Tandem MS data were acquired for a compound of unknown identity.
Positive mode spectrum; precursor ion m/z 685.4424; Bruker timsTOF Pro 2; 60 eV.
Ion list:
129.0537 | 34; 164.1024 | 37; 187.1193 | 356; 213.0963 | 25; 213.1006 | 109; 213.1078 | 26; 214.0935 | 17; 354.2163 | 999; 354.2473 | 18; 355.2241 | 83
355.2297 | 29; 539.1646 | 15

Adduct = [2M+Na]+
Formula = C19H29N3O2
Smiles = CC(C)CC(NC(=O)NC1CCOC(C2CC2)C1)c1ccccn1
Name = 3-(2-cyclopropyloxan-4-yl)-1-[3-methyl-1-(pyridin-2-yl)butyl]urea
